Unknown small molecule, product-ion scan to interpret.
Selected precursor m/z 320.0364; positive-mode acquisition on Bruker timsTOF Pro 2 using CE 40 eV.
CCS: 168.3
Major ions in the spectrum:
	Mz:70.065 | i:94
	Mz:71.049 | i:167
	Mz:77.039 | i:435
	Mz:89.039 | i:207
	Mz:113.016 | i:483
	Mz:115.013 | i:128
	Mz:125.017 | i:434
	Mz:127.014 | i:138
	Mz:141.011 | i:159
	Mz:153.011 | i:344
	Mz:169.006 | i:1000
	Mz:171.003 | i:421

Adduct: [M+H]+
Formula: C12H14ClNO5S
Smiles: Cc1c(Cl)cc(S(=O)(=O)N2CCC2CO)cc1C(=O)O
